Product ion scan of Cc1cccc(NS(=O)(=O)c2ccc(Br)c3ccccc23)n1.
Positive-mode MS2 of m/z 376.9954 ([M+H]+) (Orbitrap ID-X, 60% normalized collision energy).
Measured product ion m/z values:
m/z	Int.
232.971	19
232.100	7
204.965	6
144.057	6
126.046	16
108.068	100
81.057	44
80.049	16
